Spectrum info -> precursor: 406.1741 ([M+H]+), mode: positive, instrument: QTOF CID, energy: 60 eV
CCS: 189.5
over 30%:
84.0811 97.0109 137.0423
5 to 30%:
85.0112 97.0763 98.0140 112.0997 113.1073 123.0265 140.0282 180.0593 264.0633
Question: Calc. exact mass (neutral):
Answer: 405.1657
Question: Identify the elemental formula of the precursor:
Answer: C19H28N5OS2+
Question: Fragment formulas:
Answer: 113.1073 C6H13N2+, 97.0109 C5H5S+, 84.0811 C5H10N+
Question: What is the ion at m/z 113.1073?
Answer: C6H13N2+
Question: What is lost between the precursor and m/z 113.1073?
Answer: C13H15N3OS2
Question: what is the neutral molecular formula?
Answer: C19H27N5OS2
Question: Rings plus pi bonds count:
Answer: 9
Question: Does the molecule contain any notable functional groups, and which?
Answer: amide, tertiary amine, thioether, piperazine, thiophene
Question: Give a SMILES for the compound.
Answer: CCN1CCN(C(=O)C(C)Sc2nnc(Cc3cccs3)n2C2CC2)CC1
